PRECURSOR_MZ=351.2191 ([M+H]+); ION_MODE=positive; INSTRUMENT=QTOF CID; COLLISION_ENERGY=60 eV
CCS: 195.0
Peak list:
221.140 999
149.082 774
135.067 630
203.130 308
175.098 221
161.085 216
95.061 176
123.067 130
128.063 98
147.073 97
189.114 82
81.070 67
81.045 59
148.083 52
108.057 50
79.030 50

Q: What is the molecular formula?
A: C21H26N4O
Q: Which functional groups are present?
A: alcohol, aniline nitrogen, benzene ring, piperidine, pyrimidine
Q: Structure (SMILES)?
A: OCC1CCCN(c2cc(N3CC=C(c4ccccc4)CC3)ncn2)C1
